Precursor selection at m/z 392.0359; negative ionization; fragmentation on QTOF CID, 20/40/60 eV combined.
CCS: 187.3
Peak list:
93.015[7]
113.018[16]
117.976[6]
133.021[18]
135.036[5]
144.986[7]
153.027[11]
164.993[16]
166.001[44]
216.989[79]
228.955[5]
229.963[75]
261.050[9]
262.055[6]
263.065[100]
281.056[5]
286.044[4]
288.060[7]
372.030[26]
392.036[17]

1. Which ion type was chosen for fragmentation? [M-H]-
2. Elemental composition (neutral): C17H13F2N3O2S2
3. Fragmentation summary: 372.030 C17H11FN3O2S2-, 93.015 C6H2F-
4. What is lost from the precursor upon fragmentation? FH (hydrogen fluoride) to 372.030
5. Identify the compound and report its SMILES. O=S(=O)(Nc1nnc(C2(c3ccccc3)CC2)s1)c1c(F)cccc1F
